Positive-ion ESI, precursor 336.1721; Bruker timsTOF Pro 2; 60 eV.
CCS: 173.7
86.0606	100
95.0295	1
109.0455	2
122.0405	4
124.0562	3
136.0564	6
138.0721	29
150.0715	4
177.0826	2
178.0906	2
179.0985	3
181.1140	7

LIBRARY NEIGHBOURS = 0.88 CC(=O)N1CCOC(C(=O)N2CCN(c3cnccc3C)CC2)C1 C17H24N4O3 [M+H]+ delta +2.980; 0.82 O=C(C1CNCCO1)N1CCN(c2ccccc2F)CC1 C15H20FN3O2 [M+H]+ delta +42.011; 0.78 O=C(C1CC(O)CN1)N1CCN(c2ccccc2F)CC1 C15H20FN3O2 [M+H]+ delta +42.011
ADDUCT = [M+H]+
FORMULA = C17H22FN3O3
FRAGMENTS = 181.1140 C10H14FN2+; 138.0721 C8H9FN+; 86.0606 C4H8NO+
SMILES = CC(=O)N1CCOC(C(=O)N2CCN(c3cccc(F)c3)CC2)C1
